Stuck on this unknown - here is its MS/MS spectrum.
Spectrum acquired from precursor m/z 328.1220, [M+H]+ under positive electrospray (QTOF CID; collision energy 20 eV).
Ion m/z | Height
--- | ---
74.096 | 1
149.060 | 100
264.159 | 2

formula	C15H21NO5S
smiles	CCN(CC)C(=O)CS(=O)(=O)Cc1cccc2c1OCCO2
